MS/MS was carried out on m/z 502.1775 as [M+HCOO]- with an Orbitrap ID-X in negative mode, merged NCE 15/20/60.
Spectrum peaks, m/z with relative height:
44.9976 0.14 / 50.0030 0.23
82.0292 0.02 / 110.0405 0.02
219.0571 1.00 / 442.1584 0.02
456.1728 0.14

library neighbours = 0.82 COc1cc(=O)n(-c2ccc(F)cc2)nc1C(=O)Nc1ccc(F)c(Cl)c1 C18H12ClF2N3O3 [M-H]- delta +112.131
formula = C27H24FN3O3
precursor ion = C28H25FN3O5-
rdbe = 17
smiles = COc1cc(=O)n(-c2ccc(F)cc2)nc1C(=O)NCCC(c1ccccc1)c1ccccc1
